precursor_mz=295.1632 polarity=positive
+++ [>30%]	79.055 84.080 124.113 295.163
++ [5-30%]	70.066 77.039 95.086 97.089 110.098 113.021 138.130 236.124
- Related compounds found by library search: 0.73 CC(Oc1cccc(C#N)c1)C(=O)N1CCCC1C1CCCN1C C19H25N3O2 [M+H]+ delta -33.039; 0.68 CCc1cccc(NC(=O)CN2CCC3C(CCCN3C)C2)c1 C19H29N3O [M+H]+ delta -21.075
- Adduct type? [M+H]+
- Formulas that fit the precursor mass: C13H21F3N2O2 (+1.4 ppm), C16H23FN2S (-2.3 ppm), C6H18F4N8O (+6.6 ppm), C15H22N2O4 (-6.9 ppm); 21 CHNOPSFCl formulas within 10 ppm
- Deduce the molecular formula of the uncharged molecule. C13H21F3N2O2
- How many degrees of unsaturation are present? 3
- Candidate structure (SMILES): CN1CCCC1C1CCCN1C(=O)COCC(F)(F)F
- Molecule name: 1-{1'-methyl-[2,2'-bipyrrolidin]-1-yl}-2-(2,2,2-trifluoroethoxy)ethan-1-one
- Which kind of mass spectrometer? Bruker timsTOF Pro 2
- Collision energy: 40 eV
- CCS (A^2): 158.7
